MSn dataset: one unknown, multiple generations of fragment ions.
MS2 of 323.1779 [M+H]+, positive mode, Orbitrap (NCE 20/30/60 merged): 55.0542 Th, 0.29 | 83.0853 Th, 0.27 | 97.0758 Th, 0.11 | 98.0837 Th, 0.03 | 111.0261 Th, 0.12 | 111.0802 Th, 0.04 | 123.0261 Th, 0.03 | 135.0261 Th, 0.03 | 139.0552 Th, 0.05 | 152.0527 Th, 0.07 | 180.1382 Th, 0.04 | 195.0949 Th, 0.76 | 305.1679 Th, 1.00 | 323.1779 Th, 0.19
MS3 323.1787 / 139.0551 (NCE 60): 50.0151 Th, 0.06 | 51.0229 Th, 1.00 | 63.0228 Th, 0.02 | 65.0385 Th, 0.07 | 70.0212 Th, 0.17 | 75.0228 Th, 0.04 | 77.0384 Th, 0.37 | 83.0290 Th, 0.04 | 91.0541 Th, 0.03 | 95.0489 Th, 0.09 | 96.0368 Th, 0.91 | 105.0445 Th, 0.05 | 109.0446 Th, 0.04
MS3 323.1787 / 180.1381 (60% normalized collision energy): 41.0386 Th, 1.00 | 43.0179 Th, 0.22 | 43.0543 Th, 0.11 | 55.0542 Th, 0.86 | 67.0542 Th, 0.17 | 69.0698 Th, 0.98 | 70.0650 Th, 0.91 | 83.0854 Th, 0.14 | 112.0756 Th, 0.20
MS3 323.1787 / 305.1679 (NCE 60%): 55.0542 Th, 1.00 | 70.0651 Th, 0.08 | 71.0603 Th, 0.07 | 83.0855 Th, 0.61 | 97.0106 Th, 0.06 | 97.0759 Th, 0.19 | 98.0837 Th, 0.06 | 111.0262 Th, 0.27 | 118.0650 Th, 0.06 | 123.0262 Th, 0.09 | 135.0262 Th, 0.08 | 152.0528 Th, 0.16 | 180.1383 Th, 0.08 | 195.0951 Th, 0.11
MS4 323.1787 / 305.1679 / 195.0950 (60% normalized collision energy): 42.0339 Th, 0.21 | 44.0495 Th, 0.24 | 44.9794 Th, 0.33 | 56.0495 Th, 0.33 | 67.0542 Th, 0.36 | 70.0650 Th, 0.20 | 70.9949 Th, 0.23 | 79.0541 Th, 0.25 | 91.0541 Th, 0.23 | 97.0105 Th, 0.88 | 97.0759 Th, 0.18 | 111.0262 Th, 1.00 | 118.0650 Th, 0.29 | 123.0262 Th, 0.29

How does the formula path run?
C17H27N2O2S+, minus C6H9NOS gives C11H18NO+
C17H27N2O2S+, minus H2O gives C17H25N2OS+, minus C7H10O gives C10H15N2S+
formula: C17H26N2O2S
smiles: O=C(CC1CCCC1)N1CCN(CC(O)c2cccs2)CC1
